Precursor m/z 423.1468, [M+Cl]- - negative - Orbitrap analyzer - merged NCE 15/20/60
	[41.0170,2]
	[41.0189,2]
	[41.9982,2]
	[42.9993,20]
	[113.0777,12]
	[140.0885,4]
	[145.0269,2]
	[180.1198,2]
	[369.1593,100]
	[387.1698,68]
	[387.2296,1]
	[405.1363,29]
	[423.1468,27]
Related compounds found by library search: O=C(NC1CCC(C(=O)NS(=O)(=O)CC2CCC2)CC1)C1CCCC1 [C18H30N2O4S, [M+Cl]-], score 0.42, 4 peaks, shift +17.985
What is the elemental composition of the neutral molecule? C17H24BF3N2O4
Formula, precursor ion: C17H24BClF3N2O4-
Annotate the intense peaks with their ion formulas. 387.1698 C17H23BF3N2O4-; 369.1593 C17H21BF3N2O3-; 140.0885 C6H11BNO2-; 113.0777 C5H10BO2-; 42.9993 BO2-
Give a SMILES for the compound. CC(C)CC(NC(=O)C(C)(C)NC(=O)c1ccccc1C(F)(F)F)B(O)O
